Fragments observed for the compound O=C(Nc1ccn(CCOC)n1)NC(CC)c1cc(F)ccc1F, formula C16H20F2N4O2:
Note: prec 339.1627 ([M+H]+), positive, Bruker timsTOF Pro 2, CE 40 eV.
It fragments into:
185.1043 4
168.0775 48
142.0976 2
136.0513 49
127.0359 100
110.0715 4
110.0354 3
